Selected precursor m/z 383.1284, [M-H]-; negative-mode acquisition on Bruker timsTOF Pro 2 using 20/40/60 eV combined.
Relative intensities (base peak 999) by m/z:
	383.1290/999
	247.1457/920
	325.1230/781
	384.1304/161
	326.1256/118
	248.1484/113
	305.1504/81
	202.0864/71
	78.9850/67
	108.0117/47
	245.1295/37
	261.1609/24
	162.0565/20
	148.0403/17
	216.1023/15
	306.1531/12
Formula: C17H24N2O6S
Smiles: CN(CC1CCCN(C(=O)c2cccc(OCC(=O)O)c2)C1)S(C)(=O)=O
Name: 2-(3-{3-[(N-methylmethanesulfonamido)methyl]piperidine-1-carbonyl}phenoxy)acetic acid
